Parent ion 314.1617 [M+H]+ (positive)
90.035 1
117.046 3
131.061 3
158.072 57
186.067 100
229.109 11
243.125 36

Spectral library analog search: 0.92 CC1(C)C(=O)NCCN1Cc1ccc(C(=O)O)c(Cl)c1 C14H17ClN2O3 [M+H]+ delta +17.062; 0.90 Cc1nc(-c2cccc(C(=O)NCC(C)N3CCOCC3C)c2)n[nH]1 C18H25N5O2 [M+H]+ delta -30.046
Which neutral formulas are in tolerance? C11H22F3N5S (-1.2 ppm), C16H19N5O2 (+1.8 ppm), C12H27NO6S (-4.7 ppm); 28 CHNOPSFCl formulas within 10 ppm
Q: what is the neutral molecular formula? C16H19N5O2
What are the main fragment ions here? 243.125 C13H15N4O+; 186.067 C10H8N3O+; 158.072 C9H8N3+
Assigned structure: CC1C(=O)N(C)CCN1C(=O)c1ccc(-c2ncn(C)n2)cc1
Compound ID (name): 1,3-dimethyl-4-[4-(1-methyl-1H-1,2,4-triazol-3-yl)benzoyl]piperazin-2-one
Instrument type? Bruker timsTOF Pro 2
Collision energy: 40 eV
Collision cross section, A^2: 180.3
